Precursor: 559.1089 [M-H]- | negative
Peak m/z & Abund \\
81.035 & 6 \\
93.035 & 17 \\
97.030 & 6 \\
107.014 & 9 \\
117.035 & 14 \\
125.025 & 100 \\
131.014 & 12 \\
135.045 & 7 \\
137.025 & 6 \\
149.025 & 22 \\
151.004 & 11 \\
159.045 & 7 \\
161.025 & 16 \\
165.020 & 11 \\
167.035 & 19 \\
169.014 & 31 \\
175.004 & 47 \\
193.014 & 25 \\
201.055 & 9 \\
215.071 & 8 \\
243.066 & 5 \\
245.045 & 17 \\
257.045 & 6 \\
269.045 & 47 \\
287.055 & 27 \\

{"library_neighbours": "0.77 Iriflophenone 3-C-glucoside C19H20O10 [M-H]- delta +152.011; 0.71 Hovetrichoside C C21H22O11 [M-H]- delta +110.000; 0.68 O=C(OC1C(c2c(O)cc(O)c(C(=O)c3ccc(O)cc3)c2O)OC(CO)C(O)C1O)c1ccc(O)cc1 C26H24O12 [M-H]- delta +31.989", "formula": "C26H24O14", "precursor_ion": "C26H23O14-", "fragments": "269.045 C15H9O5-; 175.004 C9H3O4-; 125.025 C6H5O3-", "smiles": "O=C(OC1C(c2c(O)cc(O)c(C(=O)c3ccc(O)cc3)c2O)OC(CO)C(O)C1O)c1cc(O)c(O)c(O)c1", "instrument": "Orbitrap ID-X", "collision_energy": "NCE 60"}
